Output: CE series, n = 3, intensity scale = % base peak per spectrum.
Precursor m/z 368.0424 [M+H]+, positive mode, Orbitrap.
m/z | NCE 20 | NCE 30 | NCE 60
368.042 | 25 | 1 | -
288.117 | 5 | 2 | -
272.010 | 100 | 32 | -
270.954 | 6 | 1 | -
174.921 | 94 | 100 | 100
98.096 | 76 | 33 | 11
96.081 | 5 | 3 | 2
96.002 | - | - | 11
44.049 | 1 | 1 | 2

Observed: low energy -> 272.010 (C11H15BrNS+) base peak; high energy -> 174.921 (C5H4BrS+) base peak.
{"fragments": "272.010 C11H15BrNS+; 174.921 C5H4BrS+; 98.096 C6H12N+; 96.002 C5H4S+", "formula": "C15H18BrN3OS", "smiles": "Brc1ccc(CN2CCCC(COc3ncccn3)C2)s1"}
